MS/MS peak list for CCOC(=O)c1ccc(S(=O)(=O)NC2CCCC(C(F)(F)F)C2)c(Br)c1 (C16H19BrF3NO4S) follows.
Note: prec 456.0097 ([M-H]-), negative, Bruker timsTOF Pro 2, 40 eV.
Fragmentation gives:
S, >30%: m/z 78.919, 241.982, 372.043, 392.048
M, 5-30%: m/z 162.056, 164.070, 352.031, 352.038, 456.006
CCS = 192.4
